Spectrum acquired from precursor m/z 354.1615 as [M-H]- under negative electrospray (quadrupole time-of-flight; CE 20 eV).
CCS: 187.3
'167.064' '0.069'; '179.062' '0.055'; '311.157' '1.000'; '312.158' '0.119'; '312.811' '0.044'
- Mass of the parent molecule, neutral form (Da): 355.1696
- State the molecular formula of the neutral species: C20H22FN3O2
- Note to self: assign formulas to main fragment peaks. 311.157 C19H20FN2O-, 167.064 C8H8FN2O-
- Assigned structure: C(=O)(NCC1(c2ccccc2C)CC1)NC(C(N)=O)c1ccc(F)cc1
